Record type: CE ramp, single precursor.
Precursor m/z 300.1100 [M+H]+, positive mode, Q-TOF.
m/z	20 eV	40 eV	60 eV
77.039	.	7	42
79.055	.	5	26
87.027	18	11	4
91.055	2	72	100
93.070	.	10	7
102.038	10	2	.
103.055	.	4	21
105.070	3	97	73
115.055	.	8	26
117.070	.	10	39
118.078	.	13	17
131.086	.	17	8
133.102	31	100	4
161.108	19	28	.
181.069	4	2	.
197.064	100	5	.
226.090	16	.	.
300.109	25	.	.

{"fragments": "226.090 C11H16NO2S+, 197.064 C10H13O2S+, 133.102 C10H13+, 131.086 C10H11+, 118.078 C9H10+, 117.070 C9H9+, 115.055 C9H7+, 102.038 C4H8NS+", "formula": "C14H21NO2S2", "smiles": "CC(C)(C)c1ccc(S(=O)(=O)NCC2CSC2)cc1"}
